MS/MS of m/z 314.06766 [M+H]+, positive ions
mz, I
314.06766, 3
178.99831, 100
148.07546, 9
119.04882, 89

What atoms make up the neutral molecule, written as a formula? C17H15NOS2. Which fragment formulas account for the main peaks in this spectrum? 178.99831 C9H7S2+, 148.07546 C9H10NO+, 119.04882 C8H7O+. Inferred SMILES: Cc1ccccc1C(=O)NCc1cc(-c2ccsc2)cs1. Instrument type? Orbitrap ID-X. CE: 15% (normalized).
